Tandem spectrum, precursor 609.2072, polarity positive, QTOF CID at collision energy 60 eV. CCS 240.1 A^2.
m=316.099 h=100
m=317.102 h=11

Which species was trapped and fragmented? [2M+Na]+. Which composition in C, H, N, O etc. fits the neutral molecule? C15H19NO3S.
